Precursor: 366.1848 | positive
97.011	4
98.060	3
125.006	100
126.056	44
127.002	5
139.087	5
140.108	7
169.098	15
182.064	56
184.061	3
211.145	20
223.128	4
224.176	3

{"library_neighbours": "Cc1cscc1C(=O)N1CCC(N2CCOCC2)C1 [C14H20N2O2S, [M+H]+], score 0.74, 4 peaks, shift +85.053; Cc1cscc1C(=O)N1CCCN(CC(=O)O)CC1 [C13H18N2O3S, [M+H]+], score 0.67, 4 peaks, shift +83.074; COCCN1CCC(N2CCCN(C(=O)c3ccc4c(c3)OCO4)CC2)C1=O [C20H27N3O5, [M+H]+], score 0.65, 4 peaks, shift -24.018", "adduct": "[M+H]+", "candidate_formulas": "C18H27N3O3S (+0.6 ppm), C12H28N7O2PS (+3.4 ppm), C16H24FN7S (-6.2 ppm); 52 CHNOPSFCl formulas within 10 ppm", "formula": "C18H27N3O3S", "smiles": "N(CCN(C)C(=O)c1cscc1C)(C(=O)C1CC(=O)N(C)C1)C(C)C", "instrument": "Bruker timsTOF Pro 2", "collision_energy": "40 eV", "ccs": "174.8"}
